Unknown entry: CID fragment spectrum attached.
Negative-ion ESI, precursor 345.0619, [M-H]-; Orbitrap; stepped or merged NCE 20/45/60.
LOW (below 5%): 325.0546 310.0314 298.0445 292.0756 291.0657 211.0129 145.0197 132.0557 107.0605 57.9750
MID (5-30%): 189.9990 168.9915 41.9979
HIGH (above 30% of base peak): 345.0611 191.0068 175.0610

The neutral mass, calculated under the [M-H]- assumption, is 345.0619 + 1.0073 = 346.0692 Da.
Exam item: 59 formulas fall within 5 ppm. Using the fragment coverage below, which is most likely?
C12H11N8O3P 0.0 ppm, 93%
C13H10F4N4O3 +0.8 ppm, 91%
C16H12F2N4OS -2.3 ppm, 95%
C8H14ClF3N8S -3.2 ppm, 91%
Final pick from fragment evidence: C16H12F2N4OS, at -2.3 ppm, RDBE 12.
Reading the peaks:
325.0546 C16H10FN4OS-, loss of hydrogen fluoride (FH)
211.0129 C9H5F2N2S-, loss of C7H6N2O
189.9990 C9H3FN2S-, loss of C7H8FN2O
107.0605 C6H7N2-, loss of C10H4F2N2OS
41.9979 CNO-, loss of C15H11F2N3S; cyanate
Possible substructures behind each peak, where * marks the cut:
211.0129 *Nc1nc(-c2ccc(F)cc2F)cs1
107.0605 *c1ncnc(C)c1C
The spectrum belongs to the C16H12F2N4OS compound Cc1ncnc(C(=O)Nc2nc(-c3ccc(F)cc3F)cs2)c1C.
Some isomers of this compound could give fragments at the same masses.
